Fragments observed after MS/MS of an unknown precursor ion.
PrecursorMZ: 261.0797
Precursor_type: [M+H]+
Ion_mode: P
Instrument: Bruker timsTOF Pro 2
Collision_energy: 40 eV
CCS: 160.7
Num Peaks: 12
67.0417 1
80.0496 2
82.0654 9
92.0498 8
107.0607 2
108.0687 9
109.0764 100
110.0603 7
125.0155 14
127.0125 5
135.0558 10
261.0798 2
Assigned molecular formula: C14H13ClN2O
2D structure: Cc1ccncc1NC(=O)Cc1ccc(Cl)cc1
